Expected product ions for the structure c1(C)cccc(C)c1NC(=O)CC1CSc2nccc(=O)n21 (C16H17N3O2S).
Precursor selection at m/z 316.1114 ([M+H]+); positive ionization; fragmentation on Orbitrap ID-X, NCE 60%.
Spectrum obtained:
strong (>30%): 108.044 145.088 [C10H11N+] 160.112 [C11H14N+] 167.027 [C7H7N2OS+] 188.107 [C12H14NO+]
medium (5-30%): 105.070 [C8H9+] 120.081 [C8H10N+] 144.081 [C10H10N+]
